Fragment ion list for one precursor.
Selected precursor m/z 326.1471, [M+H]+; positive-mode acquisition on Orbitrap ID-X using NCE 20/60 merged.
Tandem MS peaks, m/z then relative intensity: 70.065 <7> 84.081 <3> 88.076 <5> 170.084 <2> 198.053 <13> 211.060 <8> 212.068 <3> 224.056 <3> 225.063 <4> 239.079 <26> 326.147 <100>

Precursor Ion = C16H19F3N3O+
Formula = C16H18F3N3O
Rdbe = 8
Smiles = OCCN1CCN(c2ccnc3cc(C(F)(F)F)ccc23)CC1
